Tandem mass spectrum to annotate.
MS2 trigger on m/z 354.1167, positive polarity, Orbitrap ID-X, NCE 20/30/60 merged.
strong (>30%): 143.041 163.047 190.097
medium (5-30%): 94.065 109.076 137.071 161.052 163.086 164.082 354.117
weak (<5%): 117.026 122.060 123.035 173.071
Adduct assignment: [M+H]+. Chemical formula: C15H14F3N5O2. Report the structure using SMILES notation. Cc1ccc(-c2noc(C(C)n3ccc(C(F)(F)F)n3)n2)c(=O)n1C.
